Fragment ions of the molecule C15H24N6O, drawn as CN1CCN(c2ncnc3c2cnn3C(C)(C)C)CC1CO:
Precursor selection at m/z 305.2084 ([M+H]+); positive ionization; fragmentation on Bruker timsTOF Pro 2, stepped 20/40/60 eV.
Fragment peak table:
- 305.2090  100
- 162.0784  80
- 249.1468  41
- 218.1046  27
- 192.0887  22
- 218.1408  10
- 148.0628  8
- 174.0784  8
